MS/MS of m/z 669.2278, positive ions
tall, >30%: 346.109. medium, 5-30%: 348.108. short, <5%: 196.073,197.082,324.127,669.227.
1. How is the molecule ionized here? [2M+Na]+
2. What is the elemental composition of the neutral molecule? C16H21NO4S
3. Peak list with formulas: 346.109 C16H21NNaO4S+
4. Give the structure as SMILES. CC(C(=O)N1CCc2ccccc21)S(=O)(=O)CC1CCCO1
5. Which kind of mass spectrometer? Bruker timsTOF Pro 2
6. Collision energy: stepped 20/40/60 eV
7. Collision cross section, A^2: 249.0
